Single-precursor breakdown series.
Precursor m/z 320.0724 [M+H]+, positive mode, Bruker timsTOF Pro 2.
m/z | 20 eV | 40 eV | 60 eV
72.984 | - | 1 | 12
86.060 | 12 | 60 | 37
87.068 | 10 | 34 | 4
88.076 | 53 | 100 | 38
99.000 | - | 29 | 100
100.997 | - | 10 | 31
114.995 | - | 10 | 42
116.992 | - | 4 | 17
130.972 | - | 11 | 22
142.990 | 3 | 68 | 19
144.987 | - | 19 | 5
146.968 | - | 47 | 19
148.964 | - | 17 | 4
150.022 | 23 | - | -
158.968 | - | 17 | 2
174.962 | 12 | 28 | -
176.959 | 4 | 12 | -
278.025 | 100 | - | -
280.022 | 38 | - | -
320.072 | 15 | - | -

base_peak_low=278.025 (C10H13ClNO4S+); base_peak_high=99.000 (C5H4Cl+)
- Main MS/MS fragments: 278.025 C10H13ClNO4S+; 174.962 C6H4ClO2S+; 158.968 C6H4ClOS+; 150.022 C4H8NO3S+; 146.968 C5H4ClOS+; 130.972 C5H4ClS+; 99.000 C5H4Cl+; 88.076 C4H10NO+
- Empirical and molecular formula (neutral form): C13H18ClNO4S
- Deduced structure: c1c(Cl)ccc(OCCC)c1S(=O)(=O)N1CCOCC1
